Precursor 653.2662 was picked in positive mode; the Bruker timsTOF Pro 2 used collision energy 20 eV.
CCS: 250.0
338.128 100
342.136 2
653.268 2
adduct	[2M+Na]+
formula	C17H18FN3O2
precursor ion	C34H36F2N6NaO4+
